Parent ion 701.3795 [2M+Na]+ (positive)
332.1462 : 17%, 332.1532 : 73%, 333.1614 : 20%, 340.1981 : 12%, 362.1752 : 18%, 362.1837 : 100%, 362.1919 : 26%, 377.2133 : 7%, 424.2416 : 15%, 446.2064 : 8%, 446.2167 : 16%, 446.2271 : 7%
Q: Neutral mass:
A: 339.1947
Q: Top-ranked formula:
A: C20H25N3O2
Q: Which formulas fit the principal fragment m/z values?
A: 362.1837 C20H25N3NaO2+
Q: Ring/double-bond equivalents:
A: 10
Q: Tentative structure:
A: Cc1nnc(-c2cccc(C(=O)N(CC3CC3)C3CCCCC3)c2)o1
Q: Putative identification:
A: N-cyclohexyl-N-(cyclopropylmethyl)-3-(5-methyl-1,3,4-oxadiazol-2-yl)benzamide
Q: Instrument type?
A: Bruker timsTOF Pro 2
Q: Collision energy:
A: 20 eV
Q: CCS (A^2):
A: 271.4
